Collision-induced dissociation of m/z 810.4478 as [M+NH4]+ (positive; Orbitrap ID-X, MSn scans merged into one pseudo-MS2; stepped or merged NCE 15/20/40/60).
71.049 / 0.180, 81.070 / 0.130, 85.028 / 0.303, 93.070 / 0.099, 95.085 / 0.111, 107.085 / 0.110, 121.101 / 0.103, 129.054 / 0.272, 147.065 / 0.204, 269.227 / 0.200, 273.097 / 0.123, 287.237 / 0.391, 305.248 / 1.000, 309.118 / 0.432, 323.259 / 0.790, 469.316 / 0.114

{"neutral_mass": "792.4144", "formula": "C38H64O17", "smiles": "CC1OC(OC2C(CO)OC(OC3CCC4(C)C5CCC(C)(C(CO)OC6OC(CO)C(O)C(O)C6O)CC5=CCC4C3(C)C)C(O)C2O)C(O)C(O)C1O"}
